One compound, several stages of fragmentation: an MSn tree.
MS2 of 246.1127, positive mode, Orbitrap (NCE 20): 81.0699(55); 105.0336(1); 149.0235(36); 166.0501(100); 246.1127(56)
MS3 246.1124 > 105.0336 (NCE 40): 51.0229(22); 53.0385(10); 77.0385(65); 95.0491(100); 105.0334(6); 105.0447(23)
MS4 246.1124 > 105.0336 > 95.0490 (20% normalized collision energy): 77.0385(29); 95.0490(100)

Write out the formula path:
C14H16NO3+ -(C7H11NO2)-> C7H5O+
1. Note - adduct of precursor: [M+H]+
2. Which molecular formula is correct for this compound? C14H15NO3
3. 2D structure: O=C(O)c1cccc(C(=O)NC2CC=CCC2)c1
